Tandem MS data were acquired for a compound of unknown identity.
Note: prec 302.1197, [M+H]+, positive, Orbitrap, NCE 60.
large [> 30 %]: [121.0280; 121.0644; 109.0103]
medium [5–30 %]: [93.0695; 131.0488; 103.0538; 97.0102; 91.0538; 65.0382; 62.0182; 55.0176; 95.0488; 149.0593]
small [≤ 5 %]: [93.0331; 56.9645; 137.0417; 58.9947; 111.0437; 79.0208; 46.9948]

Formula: C17H19NO2S
Smiles: O(CC)c1ccccc1C(=O)NCC1(c2cccs2)CC1
